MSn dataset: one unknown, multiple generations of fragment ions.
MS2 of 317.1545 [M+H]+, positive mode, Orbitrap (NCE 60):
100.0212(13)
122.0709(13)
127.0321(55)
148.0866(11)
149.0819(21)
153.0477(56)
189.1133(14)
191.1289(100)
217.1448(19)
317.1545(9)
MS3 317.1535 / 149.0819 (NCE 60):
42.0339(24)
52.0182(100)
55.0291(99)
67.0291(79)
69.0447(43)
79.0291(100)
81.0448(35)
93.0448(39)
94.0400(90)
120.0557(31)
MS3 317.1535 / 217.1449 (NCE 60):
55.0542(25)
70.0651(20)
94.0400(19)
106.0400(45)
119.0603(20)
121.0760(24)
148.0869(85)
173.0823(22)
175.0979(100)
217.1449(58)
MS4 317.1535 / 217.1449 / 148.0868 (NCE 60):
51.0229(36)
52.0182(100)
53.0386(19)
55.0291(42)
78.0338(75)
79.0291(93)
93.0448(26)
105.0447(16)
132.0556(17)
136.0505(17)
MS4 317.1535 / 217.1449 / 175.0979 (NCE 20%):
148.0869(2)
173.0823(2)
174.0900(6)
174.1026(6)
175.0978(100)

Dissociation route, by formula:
C15H21N6S+, minus C8H12N2S gives C7H9N4+
C15H21N6S+, minus C3H4N2S gives C12H17N4+, minus C4H7N gives C8H10N3+
C15H21N6S+, minus C3H4N2S gives C12H17N4+, minus C3H6 gives C9H11N4+
{"formula": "C15H20N6S", "smiles": "c1cc(N2CCN(c3nccs3)CC2)nc(N2CCCC2)n1"}
